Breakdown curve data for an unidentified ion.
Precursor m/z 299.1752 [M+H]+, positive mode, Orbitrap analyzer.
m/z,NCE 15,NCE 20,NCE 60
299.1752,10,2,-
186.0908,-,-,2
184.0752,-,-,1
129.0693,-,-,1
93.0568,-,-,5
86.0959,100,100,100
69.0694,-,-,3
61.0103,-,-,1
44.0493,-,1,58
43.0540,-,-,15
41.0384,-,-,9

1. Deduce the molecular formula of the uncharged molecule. C18H22N2O2
2. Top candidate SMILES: CC(C)CC(N)C(=O)Nc1ccc(Oc2ccccc2)cc1
